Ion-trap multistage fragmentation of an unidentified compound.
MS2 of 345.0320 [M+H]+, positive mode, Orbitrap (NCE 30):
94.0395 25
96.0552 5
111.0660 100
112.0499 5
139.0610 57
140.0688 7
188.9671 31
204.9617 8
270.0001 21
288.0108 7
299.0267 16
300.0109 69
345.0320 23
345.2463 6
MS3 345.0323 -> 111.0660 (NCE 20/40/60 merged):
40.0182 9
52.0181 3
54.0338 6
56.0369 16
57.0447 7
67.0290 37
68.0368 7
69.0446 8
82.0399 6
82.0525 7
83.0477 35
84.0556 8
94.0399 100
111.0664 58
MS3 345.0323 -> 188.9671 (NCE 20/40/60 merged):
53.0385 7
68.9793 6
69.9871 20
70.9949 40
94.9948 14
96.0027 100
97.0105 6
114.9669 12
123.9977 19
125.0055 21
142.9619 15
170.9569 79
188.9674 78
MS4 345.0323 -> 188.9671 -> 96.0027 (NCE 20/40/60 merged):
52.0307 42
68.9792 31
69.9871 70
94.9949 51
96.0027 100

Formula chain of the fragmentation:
C11H13N4O5S2+ -(C7H6O5S2)-> C4H7N4+
C11H13N4O5S2+ -(C5H8N4O2)-> C6H5O3S2+ -(CHO3S)-> C5H4S+
Formula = C11H12N4O5S2
Smiles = Cc1cc(S(=O)(=O)Nc2cnn(CC(N)=O)c2)sc1C(=O)O
